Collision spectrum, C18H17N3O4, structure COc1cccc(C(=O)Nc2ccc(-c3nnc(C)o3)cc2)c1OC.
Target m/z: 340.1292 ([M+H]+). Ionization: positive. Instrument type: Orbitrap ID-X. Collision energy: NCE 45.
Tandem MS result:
major (30-100%): 165.0543 [C9H9O3+] | moderate (5-30%): 122.0358 / 175.0739 [C9H9N3O+] / 176.0817 [C9H10N3O+] | minor (0-5%): 121.0281 [C7H5O2+] / 134.0597 [C8H8NO+] / 149.0230 [C8H5O3+] / 150.0308 / 151.0385 [C8H7O3+] / 177.0656 / 213.0784 [C13H11NO2+] / 284.0919
